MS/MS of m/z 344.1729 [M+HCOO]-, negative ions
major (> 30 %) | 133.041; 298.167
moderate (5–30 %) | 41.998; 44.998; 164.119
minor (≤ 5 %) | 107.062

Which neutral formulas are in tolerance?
C16H21N5O (+0.3 ppm), C8H23ClFN9 (-0.7 ppm), C12H26FNO6 (+0.9 ppm); 8 CHNOPSFCl formulas within 5 ppm
Suggest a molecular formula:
C16H21N5O
Ion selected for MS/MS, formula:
C17H22N5O3-
In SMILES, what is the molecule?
O=C(Nc1ccnc(C)c1)N1CCC(Cc2cnn(C)c2)C1
Instrument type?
Orbitrap ID-X, MSn scans merged into one pseudo-MS2
CE:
merged NCE 15/20/40/60
